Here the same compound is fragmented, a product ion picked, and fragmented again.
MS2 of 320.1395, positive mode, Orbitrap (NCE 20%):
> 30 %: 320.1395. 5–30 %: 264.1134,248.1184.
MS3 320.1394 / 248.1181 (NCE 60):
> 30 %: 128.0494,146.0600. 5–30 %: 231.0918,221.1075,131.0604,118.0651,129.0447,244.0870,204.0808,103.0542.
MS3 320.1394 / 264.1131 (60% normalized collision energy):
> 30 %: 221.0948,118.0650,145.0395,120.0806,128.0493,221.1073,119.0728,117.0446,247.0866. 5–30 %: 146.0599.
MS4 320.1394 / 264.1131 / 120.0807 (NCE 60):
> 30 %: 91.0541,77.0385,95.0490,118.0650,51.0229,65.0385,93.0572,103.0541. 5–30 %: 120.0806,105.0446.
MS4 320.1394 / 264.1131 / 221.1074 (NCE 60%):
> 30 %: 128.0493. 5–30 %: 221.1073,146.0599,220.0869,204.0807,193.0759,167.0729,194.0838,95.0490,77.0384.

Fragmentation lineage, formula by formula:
C19H18N3O2+, minus C3H4O2 gives C16H14N3+
C19H18N3O2+, minus C3H4O gives C16H14N3O+, minus C8H4N2O gives C8H10N+
C19H18N3O2+, minus C3H4O gives C16H14N3O+, minus CHNO gives C15H13N2+
Question: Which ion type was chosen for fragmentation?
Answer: [M+H]+
Question: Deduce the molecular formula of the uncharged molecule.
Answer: C19H17N3O2
Question: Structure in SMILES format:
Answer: c1cccc2c1CCN2c1nc(C(=O)OCC)nc2ccccc12
